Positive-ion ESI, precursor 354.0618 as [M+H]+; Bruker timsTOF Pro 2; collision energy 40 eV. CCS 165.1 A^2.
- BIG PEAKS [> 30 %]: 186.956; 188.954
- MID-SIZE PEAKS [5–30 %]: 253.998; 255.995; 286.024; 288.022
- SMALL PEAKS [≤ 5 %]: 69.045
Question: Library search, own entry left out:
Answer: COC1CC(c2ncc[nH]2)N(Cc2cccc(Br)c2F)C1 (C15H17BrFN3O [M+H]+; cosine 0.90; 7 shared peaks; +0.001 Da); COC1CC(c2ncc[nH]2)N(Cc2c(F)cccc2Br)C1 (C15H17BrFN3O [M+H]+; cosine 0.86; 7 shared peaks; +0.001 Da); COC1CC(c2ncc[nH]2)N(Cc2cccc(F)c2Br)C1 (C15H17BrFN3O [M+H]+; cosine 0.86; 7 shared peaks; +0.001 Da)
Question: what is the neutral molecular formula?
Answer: C15H17BrFN3O
Question: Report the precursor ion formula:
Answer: C15H18BrFN3O+
Question: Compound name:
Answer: 2-[(4R)-1-[(2-bromo-4-fluorophenyl)methyl]-4-methoxypyrrolidin-2-yl]-1H-imidazole
Question: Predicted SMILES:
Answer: COC1CC(c2ncc[nH]2)N(Cc2ccc(F)cc2Br)C1
